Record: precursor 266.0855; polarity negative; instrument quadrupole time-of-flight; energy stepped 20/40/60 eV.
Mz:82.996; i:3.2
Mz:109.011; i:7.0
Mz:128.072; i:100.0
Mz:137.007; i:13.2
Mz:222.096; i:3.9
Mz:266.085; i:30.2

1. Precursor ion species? [M-H]-
2. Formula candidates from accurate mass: C11H19F2NS2 (+0.3 ppm), C13H17NO3S (-0.5 ppm), C11H11F2N5O (-1.5 ppm), C10H18FNO4S (-4.8 ppm); 19 CHNOPSFCl formulas within 10 ppm
3. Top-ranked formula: C13H17NO3S
4. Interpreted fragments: 222.096 C12H16NOS-, 137.007 C7H5OS-, 128.072 C6H10NO2-, 109.011 C6H5S-, 82.996 C4H3S-
5. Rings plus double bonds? 6
6. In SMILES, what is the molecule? O=C(CCc1ccsc1)N1CCCCC1C(=O)O
7. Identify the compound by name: (2R)-1-[3-(thiophen-3-yl)propanoyl]piperidine-2-carboxylic acid
